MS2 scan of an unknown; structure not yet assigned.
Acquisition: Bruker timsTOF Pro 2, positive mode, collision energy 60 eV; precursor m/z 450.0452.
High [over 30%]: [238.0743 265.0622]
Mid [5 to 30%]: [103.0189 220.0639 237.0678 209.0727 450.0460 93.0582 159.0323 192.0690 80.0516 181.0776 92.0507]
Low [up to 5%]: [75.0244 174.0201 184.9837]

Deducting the [M+H]+ adduct from the precursor gives 450.0452 - 1.0073 = 449.0379 Da.
Allowing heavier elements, C22H16BrN3O3 fits at +0.9 ppm (RDBE 16).
Fragment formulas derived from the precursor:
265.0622 C15H9N2O3+, loss of C7H8BrN
238.0743 C14H10N2O2+, loss of C8H7BrNO
237.0678 C14H9N2O2+, loss of C8H8BrNO
220.0639 C14H8N2O+, loss of C8H9BrNO2
209.0727 C13H9N2O+, loss of C9H8BrNO2
103.0189 C7H3O+, loss of C15H14BrN3O2
93.0582 C6H7N+, loss of C16H10BrN2O3
Matched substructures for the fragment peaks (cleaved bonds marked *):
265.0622 *C(=O)c1ccc2c(c1)C(=O)N(Cc1ccncc1)C2=O
238.0743 *c1ccc2c(c1)C(=O)N(Cc1ccncc1)C2=O
237.0678 *c1ccc2c(c1)C(=O)N(Cc1ccncc1)C2=O
93.0582 *Cc1ccncc1
Output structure Cc1cc(NC(=O)c2ccc3c(c2)C(=O)N(Cc2ccncc2)C3=O)ccc1Br, formula C22H16BrN3O3.
